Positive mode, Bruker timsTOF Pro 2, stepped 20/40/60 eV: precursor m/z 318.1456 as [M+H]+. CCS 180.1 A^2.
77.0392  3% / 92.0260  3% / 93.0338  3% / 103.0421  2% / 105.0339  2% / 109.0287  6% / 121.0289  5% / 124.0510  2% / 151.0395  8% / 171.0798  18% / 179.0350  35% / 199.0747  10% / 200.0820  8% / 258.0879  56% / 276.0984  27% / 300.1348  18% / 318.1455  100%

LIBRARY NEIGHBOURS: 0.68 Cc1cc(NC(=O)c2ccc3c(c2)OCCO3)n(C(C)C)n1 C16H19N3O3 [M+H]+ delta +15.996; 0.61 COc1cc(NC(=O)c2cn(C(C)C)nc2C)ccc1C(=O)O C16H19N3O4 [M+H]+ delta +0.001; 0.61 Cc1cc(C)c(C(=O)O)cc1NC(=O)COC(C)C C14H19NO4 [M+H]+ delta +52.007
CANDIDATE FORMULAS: C16H19N3O4 (+2.4 ppm), C14H24FN3S2 (-3.9 ppm), C8H24ClN7O2S (-5.5 ppm), C16H19F4NO (-6.2 ppm), C9H24FN5O2S2 (+8.8 ppm); 41 CHNOPSFCl formulas within 10 ppm
FORMULA: C16H19N3O4
FRAGMENTS: 276.0984 C13H14N3O4+; 258.0879 C13H12N3O3+; 179.0350 C9H7O4+
NEUTRAL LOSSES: C3H6 (propene) to 276.0984
SMILES: Cc1cc(NC(=O)c2cccc(OCC(=O)O)c2)nn1C(C)C
NAME: 2-(3-{[5-methyl-1-(propan-2-yl)-1H-pyrazol-3-yl]carbamoyl}phenoxy)acetic acid
